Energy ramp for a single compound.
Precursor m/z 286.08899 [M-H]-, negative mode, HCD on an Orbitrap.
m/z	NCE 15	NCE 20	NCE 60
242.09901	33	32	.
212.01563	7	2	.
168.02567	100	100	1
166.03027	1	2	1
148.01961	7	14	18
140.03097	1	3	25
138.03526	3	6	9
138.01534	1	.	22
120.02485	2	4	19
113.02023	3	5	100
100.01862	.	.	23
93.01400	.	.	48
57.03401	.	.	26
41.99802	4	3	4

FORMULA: C13H15F2NO4
SMILES: CC(C)(C)OC(=O)NC(C(=O)O)c1ccc(F)cc1F
